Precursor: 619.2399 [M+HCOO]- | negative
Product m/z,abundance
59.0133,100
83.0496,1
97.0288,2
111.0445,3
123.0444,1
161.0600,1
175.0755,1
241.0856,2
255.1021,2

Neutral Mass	574.2414
Candidate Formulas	C30H38O11 (+0.5 ppm), C24H45ClF5O3PS (-3.3 ppm), C25H45Cl2F5O2S (-3.6 ppm); 257 CHNOPSFCl formulas within 5 ppm
Formula	C30H38O11
Class	Prenol lipids
Np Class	Terpenoids / Triterpenoids / Limonoids
Smiles	CC(=O)OC1CC(O)C23COC(O)C1(C)C2CC(O)C1(C)C2C(=O)CC(c4ccoc4)C2(C)C(OC(C)=O)C(=O)C13
Name	Isochuanliansu
Main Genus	Melia
Instrument	Orbitrap ID-X
Collision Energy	NCE 60%
